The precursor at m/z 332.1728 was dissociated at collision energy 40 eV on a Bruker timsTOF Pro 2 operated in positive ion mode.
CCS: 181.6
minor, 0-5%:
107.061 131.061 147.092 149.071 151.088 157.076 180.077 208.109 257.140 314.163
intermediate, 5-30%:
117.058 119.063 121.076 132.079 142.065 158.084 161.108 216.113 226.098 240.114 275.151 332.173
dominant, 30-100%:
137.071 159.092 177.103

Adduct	[M+H]+
Precursor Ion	C16H22N5O3+
Formula	C16H21N5O3
Rdbe	9
Groups	alcohol; aniline nitrogen; pyridine; pyrrolidine; pyrimidine
Smiles	Cn1c(N2CCC(Nc3ccnc(CO)c3)C2)cc(=O)n(C)c1=O
